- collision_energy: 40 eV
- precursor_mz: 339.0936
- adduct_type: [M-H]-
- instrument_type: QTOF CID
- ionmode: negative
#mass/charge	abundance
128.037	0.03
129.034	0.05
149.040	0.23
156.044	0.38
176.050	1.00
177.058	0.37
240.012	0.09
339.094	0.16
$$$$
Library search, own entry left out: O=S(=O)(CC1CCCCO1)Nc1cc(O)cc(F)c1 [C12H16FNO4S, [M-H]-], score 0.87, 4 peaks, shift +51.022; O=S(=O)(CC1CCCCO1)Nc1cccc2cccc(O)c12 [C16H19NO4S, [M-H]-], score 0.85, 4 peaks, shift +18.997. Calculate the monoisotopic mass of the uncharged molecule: 340.1005. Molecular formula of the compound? C14H17FN4O3S. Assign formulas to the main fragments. 177.058 C8H6FN4-. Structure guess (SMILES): O=S(=O)(CC1CCCCO1)Nc1ccc(F)c(-c2nc[nH]n2)c1.
